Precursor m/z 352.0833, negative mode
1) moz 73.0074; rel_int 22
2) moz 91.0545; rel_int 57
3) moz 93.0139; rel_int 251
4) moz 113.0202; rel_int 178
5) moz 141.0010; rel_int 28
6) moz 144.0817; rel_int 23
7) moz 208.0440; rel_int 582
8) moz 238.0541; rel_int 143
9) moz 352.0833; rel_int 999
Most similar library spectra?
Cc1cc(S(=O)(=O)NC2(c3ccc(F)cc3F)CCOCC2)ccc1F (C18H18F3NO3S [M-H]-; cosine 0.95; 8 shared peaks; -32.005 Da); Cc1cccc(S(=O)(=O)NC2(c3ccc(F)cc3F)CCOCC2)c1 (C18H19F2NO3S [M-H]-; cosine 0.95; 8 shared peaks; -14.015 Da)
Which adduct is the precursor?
[M-H]-
Theoretical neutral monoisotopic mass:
353.0897
Formula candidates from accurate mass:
C17H17F2NO3S (+2.4 ppm), C14H17Cl2N7 (-4.7 ppm), C9H13F6N5O3 (-4.8 ppm), C17H12FN5O3 (-5.2 ppm); 98 CHNOPSFCl formulas within 10 ppm
Composition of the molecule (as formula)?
C17H17F2NO3S
What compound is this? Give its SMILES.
O=S(=O)(NC1(c2ccc(F)cc2F)CCOCC1)c1ccccc1
Instrument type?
Bruker timsTOF Pro 2
Collision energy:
stepped 20/40/60 eV
CCS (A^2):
171.1
